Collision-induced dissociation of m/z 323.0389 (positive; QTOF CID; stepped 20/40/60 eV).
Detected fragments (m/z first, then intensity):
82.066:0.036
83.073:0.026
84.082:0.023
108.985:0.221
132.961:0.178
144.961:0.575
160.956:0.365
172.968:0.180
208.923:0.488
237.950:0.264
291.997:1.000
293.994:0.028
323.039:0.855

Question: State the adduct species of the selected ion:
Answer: [M+H]+
Question: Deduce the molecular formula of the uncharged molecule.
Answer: C12H16Cl2N2O2S
Question: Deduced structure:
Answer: CNC1CCCN(S(=O)(=O)c2c(Cl)cccc2Cl)C1
